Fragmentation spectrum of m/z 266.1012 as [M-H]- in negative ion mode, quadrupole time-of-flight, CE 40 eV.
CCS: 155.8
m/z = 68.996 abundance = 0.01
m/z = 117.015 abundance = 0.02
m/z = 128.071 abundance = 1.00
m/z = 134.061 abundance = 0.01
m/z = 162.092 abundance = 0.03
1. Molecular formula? C11H16F3NO3
2. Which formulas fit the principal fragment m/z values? 162.092 C10H12NO-; 128.071 C6H10NO2-
3. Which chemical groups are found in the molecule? carboxylic acid, amide, piperidine, trifluoromethyl
4. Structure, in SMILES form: CC(CC(=O)N1CCCCC1C(=O)O)C(F)(F)F
